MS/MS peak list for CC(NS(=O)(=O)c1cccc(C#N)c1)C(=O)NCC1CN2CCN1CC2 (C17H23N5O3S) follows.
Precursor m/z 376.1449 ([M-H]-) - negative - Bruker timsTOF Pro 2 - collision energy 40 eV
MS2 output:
# m/z  интенсивность
181.008  100
376.147  86
165.997  44
117.047  32
102.036  24
143.061  14
209.140  8
312.183  7
116.050  6
207.023  5
241.147  3
156.035  2
